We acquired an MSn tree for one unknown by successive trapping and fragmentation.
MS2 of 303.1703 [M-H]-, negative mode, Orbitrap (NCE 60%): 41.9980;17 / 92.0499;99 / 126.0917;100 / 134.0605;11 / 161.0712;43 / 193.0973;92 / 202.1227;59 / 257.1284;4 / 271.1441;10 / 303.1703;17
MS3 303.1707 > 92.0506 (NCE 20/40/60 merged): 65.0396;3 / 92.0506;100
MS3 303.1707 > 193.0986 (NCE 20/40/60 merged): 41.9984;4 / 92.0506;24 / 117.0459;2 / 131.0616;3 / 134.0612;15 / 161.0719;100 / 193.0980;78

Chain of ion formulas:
C17H23N2O3- -(C11H17NO3)-> C6H6N-
C17H23N2O3- -(C7H10O)-> C10H13N2O2-
FORMULA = C17H24N2O3
SMILES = COCCNC(=O)c1cccc(NC(=O)C2CCCCC2)c1
